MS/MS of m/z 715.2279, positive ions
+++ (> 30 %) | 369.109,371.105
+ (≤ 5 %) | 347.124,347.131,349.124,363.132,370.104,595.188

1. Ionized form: [2M+Na]+
2. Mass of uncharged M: 346.1197
3. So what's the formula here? C17H19ClN4O2
4. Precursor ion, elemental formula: C34H38Cl2N8NaO4+
5. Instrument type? Bruker timsTOF Pro 2
6. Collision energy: 20 eV
7. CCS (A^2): 260.4
